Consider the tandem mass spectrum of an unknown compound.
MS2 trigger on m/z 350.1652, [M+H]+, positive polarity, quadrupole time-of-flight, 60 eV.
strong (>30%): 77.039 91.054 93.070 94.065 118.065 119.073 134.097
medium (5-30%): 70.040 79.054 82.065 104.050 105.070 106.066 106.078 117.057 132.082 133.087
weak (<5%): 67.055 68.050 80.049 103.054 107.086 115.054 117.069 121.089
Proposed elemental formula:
C16H23N5O2S
Top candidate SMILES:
Cc1ccc(S(=O)(=O)N2CCC(n3cncn3)CC2)cc1N(C)C
Name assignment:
N,N,2-trimethyl-5-{[4-(1H-1,2,4-triazol-1-yl)piperidin-1-yl]sulfonyl}aniline
